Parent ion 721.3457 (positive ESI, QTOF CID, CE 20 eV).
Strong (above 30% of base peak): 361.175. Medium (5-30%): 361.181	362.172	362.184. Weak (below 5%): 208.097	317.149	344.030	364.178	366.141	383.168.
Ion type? [2M+H]+
State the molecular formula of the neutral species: C19H24N2O5
Suggested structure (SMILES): COc1cc(NC(=O)CN2C(=O)CC3(CCCCC3)C2=O)cc(OC)c1
